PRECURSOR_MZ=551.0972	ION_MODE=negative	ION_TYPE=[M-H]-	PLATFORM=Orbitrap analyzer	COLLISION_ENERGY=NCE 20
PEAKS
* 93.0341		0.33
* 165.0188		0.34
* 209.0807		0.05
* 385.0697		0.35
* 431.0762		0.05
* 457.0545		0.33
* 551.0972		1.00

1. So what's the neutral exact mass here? 552.1056
2. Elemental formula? C31H20O10
3. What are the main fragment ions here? 457.0545 C25H13O9-, 431.0762 C24H15O8-, 385.0697 C23H13O6-, 93.0341 C6H5O-
4. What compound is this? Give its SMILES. COc1cc(O)c2c(=O)c(-c3c(O)cc(O)c4c(=O)cc(-c5ccc(O)cc5)oc34)c(-c3ccc(O)cc3)oc2c1
